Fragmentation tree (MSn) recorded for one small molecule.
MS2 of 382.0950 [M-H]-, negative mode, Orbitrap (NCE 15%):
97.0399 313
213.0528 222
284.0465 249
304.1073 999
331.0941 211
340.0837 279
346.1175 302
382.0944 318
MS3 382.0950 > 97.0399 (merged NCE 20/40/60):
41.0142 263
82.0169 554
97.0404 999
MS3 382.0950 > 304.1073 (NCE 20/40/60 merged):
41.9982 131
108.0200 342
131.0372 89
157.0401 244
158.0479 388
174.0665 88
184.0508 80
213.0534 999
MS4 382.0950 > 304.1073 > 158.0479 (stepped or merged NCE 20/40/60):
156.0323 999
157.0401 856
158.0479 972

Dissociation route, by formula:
C20H17ClN3O3- -(C16H12ClNO2)-> C4H5N2O-
C20H17ClN3O3- -(C2H3ClO)-> C18H14N3O2-
Q: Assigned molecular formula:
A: C20H18ClN3O3
Q: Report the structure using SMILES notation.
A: Cc1cc(NC(=O)C(Cc2ccccc2)NC(=O)c2ccccc2Cl)no1
